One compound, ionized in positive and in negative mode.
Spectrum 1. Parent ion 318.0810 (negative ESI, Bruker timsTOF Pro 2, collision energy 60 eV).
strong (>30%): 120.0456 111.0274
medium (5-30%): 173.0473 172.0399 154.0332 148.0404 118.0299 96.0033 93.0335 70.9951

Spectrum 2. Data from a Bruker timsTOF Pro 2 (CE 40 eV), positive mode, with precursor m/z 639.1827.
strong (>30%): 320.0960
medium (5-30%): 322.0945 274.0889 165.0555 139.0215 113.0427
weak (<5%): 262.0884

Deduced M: 319.0883 from 318.0810 as [M-H]-; 319.0877 from 639.1827 as [2M+H]+.
Determine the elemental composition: C16H17NO4S. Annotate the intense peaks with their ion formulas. from the [2M+H]+ precursor, 320.0960 C16H18NO4S+; 274.0889 C15H16NO2S+; 165.0555 C9H9O3+; 139.0215 C7H7OS+; 113.0427 C6H9S+. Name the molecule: 2-(3-{[(4,5-dimethylthiophen-3-yl)formamido]methyl}phenoxy)acetic acid. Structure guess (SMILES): Cc1scc(C(=O)NCc2cccc(OCC(=O)O)c2)c1C.
